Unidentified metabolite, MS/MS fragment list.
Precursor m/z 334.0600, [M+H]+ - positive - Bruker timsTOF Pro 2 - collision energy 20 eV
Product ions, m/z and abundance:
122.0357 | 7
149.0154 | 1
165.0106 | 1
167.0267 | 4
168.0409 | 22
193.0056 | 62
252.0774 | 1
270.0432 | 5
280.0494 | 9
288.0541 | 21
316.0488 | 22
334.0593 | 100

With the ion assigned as [M+H]+, the free molecule has mass 334.0600 - 1.0073 = 333.0527.
Taking C15H12ClN3O4 from the 87 candidates at 10 ppm (+3.3 ppm error, RDBE 11).
Here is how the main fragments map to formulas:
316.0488 C15H11ClN3O3+, loss of water (H2O)
288.0541 C14H11ClN3O2+, loss of formic acid (or H2O + CO) (CH2O2)
270.0432 C14H9ClN3O+, loss of CH4O3
193.0056 C10H6ClO2+, loss of C5H7N3O2
168.0409 C6H6N3O3+, loss of C9H7ClO
167.0267 C9H8ClO+, loss of C6H5N3O3
122.0357 C5H4N3O+, loss of C10H9ClO3
The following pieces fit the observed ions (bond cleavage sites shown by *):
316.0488 *C(=O)Cn1ccc(NC(=O)C2=Cc3cc(Cl)ccc3OC2)n1
288.0541 *Cn1ccc(NC(=O)C2=Cc3cc(Cl)ccc3OC2)n1
193.0056 *C(=O)C1=Cc2cc(Cl)ccc2OC1
168.0409 *C(=O)Nc1ccn(CC(=O)O)n1
With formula C15H12ClN3O4, the structure that explains the spectrum is O=C(O)Cn1ccc(NC(=O)C2=Cc3cc(Cl)ccc3OC2)n1.
